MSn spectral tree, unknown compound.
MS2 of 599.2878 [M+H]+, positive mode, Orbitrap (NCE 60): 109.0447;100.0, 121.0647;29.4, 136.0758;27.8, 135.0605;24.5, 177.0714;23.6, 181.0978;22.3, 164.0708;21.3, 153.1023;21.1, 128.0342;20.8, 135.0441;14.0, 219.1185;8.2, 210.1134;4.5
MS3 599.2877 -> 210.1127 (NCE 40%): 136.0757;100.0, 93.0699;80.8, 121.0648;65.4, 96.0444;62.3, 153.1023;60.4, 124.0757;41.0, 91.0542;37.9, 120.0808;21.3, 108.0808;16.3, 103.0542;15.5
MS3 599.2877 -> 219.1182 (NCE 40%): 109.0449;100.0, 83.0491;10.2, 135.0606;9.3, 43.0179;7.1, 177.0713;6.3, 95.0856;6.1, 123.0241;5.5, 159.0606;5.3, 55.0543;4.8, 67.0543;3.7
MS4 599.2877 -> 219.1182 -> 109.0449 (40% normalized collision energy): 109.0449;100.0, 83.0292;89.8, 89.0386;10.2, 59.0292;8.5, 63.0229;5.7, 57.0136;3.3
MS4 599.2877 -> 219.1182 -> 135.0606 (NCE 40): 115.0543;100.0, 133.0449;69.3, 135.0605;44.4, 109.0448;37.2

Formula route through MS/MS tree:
C31H40FN4O7+ -(C20H24FN3O4)-> C11H16NO3+
C31H40FN4O7+ -(C17H24N4O6)-> C14H16FO+ -(C7H10O)-> C7H6F+
C31H40FN4O7+ -(C17H24N4O6)-> C14H16FO+ -(C5H8O)-> C9H8F+
What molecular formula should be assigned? C31H39FN4O7
Predicted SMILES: C(=CC(=O)OCC)C(CC1CCNC1=O)NC(=O)C(CC(=O)C(NC(=O)c1cc(C)on1)C(C)C)Cc1ccc(F)cc1
Any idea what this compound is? Rupintrivir
